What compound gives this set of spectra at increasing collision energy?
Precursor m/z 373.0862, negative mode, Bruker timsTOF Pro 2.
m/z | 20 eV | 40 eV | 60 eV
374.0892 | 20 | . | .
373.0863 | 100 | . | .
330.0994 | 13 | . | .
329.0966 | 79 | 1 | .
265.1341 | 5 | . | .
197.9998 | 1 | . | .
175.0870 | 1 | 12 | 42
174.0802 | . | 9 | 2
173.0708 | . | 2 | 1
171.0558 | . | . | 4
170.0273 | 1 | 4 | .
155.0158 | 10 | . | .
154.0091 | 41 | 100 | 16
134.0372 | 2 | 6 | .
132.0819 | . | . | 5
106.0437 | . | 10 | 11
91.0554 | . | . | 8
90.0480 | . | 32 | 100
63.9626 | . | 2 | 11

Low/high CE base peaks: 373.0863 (C18H17N2O5S-) / 90.0480 (C7H6-).
1. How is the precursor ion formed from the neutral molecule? [M-H]-
2. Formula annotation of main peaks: 329.0966 C17H17N2O3S-, 175.0870 C10H11N2O-, 154.0091 C7H6O2S-, 106.0437 C7H6O-, 90.0480 C7H6-, 63.9626 O2S-
3. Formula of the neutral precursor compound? C18H18N2O5S
4. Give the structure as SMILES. Cc1ccc(S(=O)(=O)N2CCCc3cc(C(N)=O)ccc32)cc1C(=O)O
